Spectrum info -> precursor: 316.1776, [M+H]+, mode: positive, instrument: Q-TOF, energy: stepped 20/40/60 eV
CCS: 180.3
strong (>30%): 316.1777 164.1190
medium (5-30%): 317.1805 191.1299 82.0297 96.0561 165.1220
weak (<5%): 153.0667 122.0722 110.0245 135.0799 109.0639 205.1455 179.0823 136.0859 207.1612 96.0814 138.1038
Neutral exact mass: 315.1695
Which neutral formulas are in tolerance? C11H24F3N5S (-0.4 ppm), C16H21N5O2 (+2.5 ppm), C16H29NOS2 (+4.0 ppm), C13H25ClF3N3 (+4.5 ppm); 23 CHNOPSFCl formulas within 10 ppm
What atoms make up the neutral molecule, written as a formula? C16H21N5O2
Q: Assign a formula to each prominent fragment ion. 191.1299 C10H15N4+, 164.1190 C9H14N3+, 82.0297 C4H4NO+
Structure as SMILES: Cc1cc(C(=O)N2CCn3c(C4CCCC4)nnc3C2C)on1
